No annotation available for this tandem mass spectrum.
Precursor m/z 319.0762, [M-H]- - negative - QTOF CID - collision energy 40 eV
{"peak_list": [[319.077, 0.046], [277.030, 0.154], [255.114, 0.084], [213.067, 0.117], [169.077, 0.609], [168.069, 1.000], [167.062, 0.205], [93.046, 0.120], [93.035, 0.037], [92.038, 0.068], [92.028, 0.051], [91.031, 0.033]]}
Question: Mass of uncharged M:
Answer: 320.0831
Question: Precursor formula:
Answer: C15H15N2O4S-
Question: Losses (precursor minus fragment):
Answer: C3H6 (propene) to 277.030
Question: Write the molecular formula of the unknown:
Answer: C15H16N2O4S
Question: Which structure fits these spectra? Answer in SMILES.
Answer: CCCOC(=O)c1ccc(S(=O)(=O)Nc2cccnc2)cc1
Question: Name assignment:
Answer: propyl 4-[(pyridin-3-yl)sulfamoyl]benzoate
